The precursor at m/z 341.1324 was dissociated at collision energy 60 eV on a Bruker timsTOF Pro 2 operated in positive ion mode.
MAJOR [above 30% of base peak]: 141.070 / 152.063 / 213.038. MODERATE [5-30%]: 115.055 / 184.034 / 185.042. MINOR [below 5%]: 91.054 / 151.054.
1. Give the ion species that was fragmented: [M+H]+
2. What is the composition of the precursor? C19H21N2O2S+
3. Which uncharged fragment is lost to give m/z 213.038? C6H12N2O
4. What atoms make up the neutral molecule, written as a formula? C19H20N2O2S
5. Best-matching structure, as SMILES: CCNC(=O)C1CN(C(=O)c2cc3c(s2)-c2ccccc2CC3)C1
